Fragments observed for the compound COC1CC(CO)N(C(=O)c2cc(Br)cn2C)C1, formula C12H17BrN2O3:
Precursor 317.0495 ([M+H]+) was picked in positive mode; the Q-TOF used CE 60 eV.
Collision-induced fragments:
Product m/z  Rel. Int.
78.035       265
79.043       451
107.038      39
116.934      110
130.950      570
155.944      21
157.961      836
185.956      1000
